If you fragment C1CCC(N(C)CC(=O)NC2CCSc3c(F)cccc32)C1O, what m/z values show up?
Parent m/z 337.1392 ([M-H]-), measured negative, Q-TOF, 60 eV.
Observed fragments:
127.003 100 C6H4FS-
151.997 42 C7H3FNS-
154.013 75 C7H5FNS-
182.045 4 C9H9FNS-
